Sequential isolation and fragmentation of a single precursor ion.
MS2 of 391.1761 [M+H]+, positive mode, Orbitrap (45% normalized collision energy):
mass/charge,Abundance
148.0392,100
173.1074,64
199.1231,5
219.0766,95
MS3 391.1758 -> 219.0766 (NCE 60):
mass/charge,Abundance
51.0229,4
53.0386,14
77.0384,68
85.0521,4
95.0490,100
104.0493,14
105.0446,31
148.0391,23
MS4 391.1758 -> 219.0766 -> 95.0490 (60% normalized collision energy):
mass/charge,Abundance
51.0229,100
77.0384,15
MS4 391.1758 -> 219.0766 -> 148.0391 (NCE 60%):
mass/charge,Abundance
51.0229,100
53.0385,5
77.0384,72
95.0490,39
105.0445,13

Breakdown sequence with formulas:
C22H23N4O3+ -(C11H12N2)-> C11H11N2O3+ -(C3H5NO)-> C8H6NO2+
- Suggest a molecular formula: C22H22N4O3
- Connectivity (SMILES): Cc1nn(CCNC(=O)Cn2c(=O)oc3ccccc32)c(C)c1-c1ccccc1
